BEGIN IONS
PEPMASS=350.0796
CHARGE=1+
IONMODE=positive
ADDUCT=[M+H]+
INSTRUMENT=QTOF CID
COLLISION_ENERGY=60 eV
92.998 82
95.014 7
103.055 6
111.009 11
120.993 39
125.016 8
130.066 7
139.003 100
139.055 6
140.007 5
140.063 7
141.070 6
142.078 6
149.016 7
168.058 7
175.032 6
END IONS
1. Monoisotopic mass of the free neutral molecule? 349.0717
2. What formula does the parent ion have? C17H17ClNO5+
3. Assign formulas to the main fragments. 139.003 C6H3O4+, 120.993 C6HO3+, 92.998 C5HO2+
4. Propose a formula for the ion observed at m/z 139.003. C6H3O4+
5. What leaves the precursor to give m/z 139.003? C11H14ClNO
6. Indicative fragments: 125.016 = chlorobenzyl
7. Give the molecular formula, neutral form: C17H16ClNO5
8. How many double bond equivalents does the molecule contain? 10
9. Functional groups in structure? carboxylic acid; amide; benzene ring; morpholine; furan; aryl chloride
10. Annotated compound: 5-[2-(3-chlorophenyl)-5-methylmorpholine-4-carbonyl]furan-3-carboxylic acid
11. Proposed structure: CC1COC(c2cccc(Cl)c2)CN1C(=O)c1cc(C(=O)O)co1
